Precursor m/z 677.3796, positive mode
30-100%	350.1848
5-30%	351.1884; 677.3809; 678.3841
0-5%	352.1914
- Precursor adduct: [2M+Na]+
- Based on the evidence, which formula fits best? C19H25N3O2
- Give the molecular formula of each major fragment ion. 350.1848 C19H25N3NaO2+
- Instrument: Bruker timsTOF Pro 2
- Which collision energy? 20 eV
- CCS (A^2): 267.0
